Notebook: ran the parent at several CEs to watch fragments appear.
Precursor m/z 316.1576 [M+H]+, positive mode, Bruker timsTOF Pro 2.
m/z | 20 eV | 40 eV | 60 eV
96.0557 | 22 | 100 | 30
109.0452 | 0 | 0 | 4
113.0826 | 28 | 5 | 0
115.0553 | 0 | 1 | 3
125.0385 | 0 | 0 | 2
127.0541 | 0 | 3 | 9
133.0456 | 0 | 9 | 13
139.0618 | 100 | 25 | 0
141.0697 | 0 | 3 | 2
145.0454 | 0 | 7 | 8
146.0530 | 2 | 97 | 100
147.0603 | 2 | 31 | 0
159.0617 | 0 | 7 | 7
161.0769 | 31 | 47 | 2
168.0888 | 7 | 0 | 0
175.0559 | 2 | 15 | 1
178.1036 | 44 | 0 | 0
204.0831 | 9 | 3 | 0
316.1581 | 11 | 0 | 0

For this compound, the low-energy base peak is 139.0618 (C5H7N4O+) and the high-energy base peak is 146.0530 (C10H7F+).
FRAGMENTS: 178.1036 C11H13FN+; 175.0559 C11H8FO+; 161.0769 C11H10F+; 147.0603 C10H8F+; 146.0530 C10H7F+; 139.0618 C5H7N4O+; 133.0456 C9H6F+; 113.0826 C4H9N4+
FORMULA: C16H18FN5O
SMILES: Cn1cnc(CNC(=O)N2CC=C(c3ccc(F)cc3)CC2)n1
